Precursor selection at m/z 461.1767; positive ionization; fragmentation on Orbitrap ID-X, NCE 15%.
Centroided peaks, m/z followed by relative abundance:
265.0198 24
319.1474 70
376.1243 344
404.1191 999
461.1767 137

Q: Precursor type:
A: [M+H]+
Q: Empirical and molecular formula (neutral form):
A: C23H29ClN4O2S
Q: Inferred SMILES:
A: Cc1ncc(Cl)cc1NCc1ccc(C(=O)NC(CC2CCCC2)C(=O)NC2CC2)s1
